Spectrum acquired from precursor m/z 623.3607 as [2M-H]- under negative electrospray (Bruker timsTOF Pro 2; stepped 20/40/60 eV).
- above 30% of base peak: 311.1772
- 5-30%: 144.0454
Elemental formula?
C19H24N2O2
Which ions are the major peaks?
311.1772 C19H23N2O2-, 144.0454 C9H6NO-
Library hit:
N-(3-cyclohexylpropyl)-1-oxo-1,2-dihydroisoquinoline-3-carboxamide
Structure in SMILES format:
O=C(NCCCC1CCCCC1)c1cc2ccccc2c(=O)[nH]1
